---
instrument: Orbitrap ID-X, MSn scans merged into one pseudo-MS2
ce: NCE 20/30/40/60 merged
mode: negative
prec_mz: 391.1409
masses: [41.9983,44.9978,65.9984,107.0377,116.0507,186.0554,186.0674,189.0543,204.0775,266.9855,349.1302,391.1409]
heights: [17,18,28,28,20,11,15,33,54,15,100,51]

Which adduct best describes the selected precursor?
[M-H]-
Formula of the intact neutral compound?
C21H20N4O4
Determine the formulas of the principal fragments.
349.1302 C19H17N4O3-, 204.0775 C10H10N3O2-, 189.0543 C9H7N3O2-, 186.0674 C10H8N3O-, 116.0507 C8H6N-, 107.0377 C6H5NO-, 65.9984 C3NO-, 41.9983 CNO-
Marker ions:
41.9983 = cyanate
Structure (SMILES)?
COc1ccccc1NC(=O)Cc1noc(C2Cc3ccccc3N2C(C)=O)n1
